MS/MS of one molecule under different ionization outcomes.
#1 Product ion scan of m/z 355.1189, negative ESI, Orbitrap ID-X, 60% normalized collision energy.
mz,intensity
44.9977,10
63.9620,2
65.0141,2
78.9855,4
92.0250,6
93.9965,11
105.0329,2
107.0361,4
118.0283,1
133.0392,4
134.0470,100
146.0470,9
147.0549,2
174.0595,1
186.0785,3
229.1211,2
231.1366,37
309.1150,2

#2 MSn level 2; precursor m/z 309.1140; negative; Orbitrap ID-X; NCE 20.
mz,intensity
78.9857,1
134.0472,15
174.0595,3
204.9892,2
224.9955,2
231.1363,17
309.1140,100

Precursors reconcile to 310.1207 from 355.1189 as [M+HCOO]-, 310.1213 from 309.1140 as [M-H]-.
{"formula": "C12H18N6O2S", "fragments": "from the [M+HCOO]- precursor, 231.1366 C11H15N6-; 146.0470 C6H4N5-; 134.0470 C5H4N5-; 93.9965 CH4NO2S-; 78.9855 CH3O2S-", "smiles": "CS(=O)(=O)N1CCC(CNc2ncnc3[nH]ncc23)CC1"}
